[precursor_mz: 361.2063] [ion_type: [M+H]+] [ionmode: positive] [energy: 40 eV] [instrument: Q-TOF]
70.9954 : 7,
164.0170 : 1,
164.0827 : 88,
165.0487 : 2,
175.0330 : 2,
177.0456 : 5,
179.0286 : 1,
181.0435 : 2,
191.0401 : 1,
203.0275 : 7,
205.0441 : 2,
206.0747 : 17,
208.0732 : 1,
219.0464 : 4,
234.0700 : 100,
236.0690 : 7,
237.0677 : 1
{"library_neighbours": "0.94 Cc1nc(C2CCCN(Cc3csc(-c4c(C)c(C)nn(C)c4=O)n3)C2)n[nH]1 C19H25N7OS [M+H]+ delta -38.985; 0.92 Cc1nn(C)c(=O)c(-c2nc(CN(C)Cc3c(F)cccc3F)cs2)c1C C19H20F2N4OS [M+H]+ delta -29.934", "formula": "C19H28N4OS", "fragments": "234.0700 C11H12N3OS+; 219.0464 C10H9N3OS+; 206.0747 C10H12N3S+; 203.0275 C10H7N2OS+", "smiles": "Cc1nn(C)c(=O)c(-c2nc(CN(CCC(C)C)C3CC3)cs2)c1C"}
